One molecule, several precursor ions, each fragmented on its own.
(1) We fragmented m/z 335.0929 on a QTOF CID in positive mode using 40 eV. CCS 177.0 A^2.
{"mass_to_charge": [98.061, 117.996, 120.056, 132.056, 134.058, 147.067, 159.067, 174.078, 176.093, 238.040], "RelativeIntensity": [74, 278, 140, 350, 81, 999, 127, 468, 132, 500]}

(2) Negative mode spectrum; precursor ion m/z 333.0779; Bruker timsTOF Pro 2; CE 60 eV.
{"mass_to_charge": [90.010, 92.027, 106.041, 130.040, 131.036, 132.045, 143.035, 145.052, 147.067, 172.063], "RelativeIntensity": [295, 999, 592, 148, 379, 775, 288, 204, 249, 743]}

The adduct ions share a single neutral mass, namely 334.0856 from 335.0929 as [M+H]+, 334.0852 from 333.0779 as [M-H]-.
Molecular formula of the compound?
C13H14N6O3S
For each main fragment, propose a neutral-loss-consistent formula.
from the [M-H]- precursor, 172.063 C8H6N5-, 147.067 C7H7N4-, 143.035 C7H3N4-, 92.027 C4H2N3-, 90.010 C4N3-
Suggested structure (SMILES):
Cc1noc(C)c1S(=O)(=O)Nc1nccc(-c2cnn(C)c2)n1
